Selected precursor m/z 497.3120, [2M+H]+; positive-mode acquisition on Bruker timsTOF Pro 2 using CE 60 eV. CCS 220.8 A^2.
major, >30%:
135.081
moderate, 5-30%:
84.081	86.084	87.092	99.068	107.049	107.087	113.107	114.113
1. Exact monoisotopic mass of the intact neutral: 248.1525
2. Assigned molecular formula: C14H20N2O2
3. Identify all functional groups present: amide, secondary amine, benzene ring, piperazine
4. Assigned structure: Cc1ccccc1OC(C)C(=O)N1CCNCC1
